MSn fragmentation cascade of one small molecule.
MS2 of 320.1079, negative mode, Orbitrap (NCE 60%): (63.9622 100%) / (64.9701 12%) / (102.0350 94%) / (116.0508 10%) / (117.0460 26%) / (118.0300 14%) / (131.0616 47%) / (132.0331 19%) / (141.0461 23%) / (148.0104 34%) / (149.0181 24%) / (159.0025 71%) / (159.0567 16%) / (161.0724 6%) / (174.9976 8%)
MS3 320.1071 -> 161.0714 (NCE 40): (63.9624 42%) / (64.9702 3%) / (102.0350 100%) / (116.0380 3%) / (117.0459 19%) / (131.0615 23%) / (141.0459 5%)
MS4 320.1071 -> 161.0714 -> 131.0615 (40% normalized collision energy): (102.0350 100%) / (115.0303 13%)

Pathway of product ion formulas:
C15H18N3O3S- -(C6H9NO2S)-> C9H9N2O- -(CH2O)-> C8H7N2-
Adduct: [M-H]-
Formula: C15H19N3O3S
Smiles: N#Cc1ccc(S(=O)(=O)N2CCCC3CC32)c(NCCO)c1
